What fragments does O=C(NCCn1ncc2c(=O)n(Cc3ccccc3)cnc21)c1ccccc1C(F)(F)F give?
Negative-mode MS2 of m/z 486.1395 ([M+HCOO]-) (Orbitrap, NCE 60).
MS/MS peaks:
- Strong [over 30%]: 44.9977	225.0778 [C12H9N4O-]
- Medium [5 to 30%]: 134.0229
